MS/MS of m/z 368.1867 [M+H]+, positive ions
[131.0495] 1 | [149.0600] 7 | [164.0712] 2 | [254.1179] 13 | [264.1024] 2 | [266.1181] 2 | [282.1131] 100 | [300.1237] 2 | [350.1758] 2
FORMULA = C22H25NO4
FRAGMENTS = 282.1131 C17H16NO3+; 254.1179 C16H16NO2+; 149.0600 C9H9O2+
SMILES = O=C(O)c1cccc(CCNC(=O)C(OC2CCCC2)c2ccccc2)c1
INSTRUMENT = Bruker timsTOF Pro 2
COLLISION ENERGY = 20 eV
CCS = 186.4
